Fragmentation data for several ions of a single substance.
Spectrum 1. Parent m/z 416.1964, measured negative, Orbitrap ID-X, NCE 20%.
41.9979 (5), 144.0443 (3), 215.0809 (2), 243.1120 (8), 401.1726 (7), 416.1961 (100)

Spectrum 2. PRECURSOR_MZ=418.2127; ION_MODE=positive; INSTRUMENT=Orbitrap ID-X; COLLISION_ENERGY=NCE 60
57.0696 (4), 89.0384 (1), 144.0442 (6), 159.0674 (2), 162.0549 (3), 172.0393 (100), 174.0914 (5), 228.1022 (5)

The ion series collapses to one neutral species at 417.2037 from 416.1964 as [M-H]-; 417.2054 from 418.2127 as [M+H]+.
- Which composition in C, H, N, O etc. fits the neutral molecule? C25H27N3O3
- Major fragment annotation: from the [M+H]+ precursor, 228.1022 C14H14NO2+, 174.0914 C11H12NO+, 172.0393 C10H6NO2+, 144.0442 C9H6NO+, 57.0696 C4H9+
- Compound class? Isoquinolines and derivatives / Isoquinolones and derivatives
- Elucidated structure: O=c1c2ccccc2c(C(=O)NCCc2c[nH]c3ccc(OC)cc23)cn1CC(C)C
